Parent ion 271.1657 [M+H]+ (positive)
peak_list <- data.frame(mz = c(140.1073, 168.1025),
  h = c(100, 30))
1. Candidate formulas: C13H22N2O4 (+1.7 ppm), C14H18N6 (-3.2 ppm), C8H23ClN6O2 (+4.9 ppm), C14H23FN2S (+6.8 ppm), C12H25F2O2P (+8.9 ppm); 13 CHNOPSFCl formulas within 10 ppm
2. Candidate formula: C13H22N2O4
3. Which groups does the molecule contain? carboxylic acid; amide; lactam
4. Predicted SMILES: CC(C)C(C(=O)N(C)CCC(=O)O)N1CCCC1=O
5. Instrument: Bruker timsTOF Pro 2
6. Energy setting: 20 eV
7. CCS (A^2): 156.4
